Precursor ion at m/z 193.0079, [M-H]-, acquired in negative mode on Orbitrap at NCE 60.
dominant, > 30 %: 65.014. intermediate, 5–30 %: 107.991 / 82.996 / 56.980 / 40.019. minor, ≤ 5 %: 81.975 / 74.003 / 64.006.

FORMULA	C8H6N2O2S
RDBE	7
GROUPS	carboxylic acid; thiophene; pyrazole
SMILES	O=C(O)c1cc(-c2cccs2)[nH]n1
